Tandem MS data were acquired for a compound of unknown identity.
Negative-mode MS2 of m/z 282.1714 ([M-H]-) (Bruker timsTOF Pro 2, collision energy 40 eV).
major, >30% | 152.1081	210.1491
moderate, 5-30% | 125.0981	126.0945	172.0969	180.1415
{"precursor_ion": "C15H24NO4-", "fragments": "180.1415 C11H18NO-; 152.1081 C9H14NO-; 125.0981 C8H13O-", "formula": "C15H25NO4", "smiles": "O=C(O)CCN(C(=O)CC1CCCC1)C1CCOCC1", "name": "3-[2-cyclopentyl-N-(oxan-4-yl)acetamido]propanoic acid"}
